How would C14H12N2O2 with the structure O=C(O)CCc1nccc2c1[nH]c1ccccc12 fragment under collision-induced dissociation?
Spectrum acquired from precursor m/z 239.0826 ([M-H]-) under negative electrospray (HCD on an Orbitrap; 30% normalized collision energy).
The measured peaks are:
Tall (>30%): m/z 195.0919 [C13H11N2-] 221.0711 [C14H9N2O-]
Medium (5-30%): m/z 193.0764 [C13H9N2-] 239.0815 [C14H11N2O2-] 180.0688 [C12H8N2-]
